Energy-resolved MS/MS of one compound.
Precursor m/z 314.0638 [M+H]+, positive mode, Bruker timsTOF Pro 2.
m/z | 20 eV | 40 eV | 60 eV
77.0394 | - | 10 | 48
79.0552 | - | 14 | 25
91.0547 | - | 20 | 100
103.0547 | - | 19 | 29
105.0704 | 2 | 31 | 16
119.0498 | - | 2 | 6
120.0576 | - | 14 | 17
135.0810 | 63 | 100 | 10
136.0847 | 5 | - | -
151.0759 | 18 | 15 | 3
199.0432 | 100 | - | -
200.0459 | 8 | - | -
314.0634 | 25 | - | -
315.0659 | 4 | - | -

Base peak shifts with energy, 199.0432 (C9H11O3S+) first, then 91.0547 (C7H7+) at the top of the ramp.
- Give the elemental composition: C12H15N3O3S2
- Proposed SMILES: COc1cc(C)c(S(=O)(=O)Nc2nnc(C)s2)cc1C
